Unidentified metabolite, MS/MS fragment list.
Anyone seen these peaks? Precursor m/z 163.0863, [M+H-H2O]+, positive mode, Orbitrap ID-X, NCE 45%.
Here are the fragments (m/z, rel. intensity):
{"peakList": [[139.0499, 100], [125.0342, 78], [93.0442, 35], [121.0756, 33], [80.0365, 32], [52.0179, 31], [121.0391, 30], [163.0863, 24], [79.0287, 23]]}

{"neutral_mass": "180.0899", "precursor_ion": "C9H11N2O+", "fragments": "121.0756 C7H9N2+, 93.0442 C5H5N2+, 80.0365 C4H4N2+", "formula": "C9H12N2O2", "rdbe": "5", "groups": "carboxylic acid, imidazole", "smiles": "CC1CCc2nc(C(=O)O)cn2C1"}
